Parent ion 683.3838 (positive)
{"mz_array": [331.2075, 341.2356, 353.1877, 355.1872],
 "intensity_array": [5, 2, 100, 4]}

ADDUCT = [2M+Na]+
FORMULA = C16H30N2O3S
INSTRUMENT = Bruker timsTOF Pro 2
COLLISION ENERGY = 20 eV
CCS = 260.9
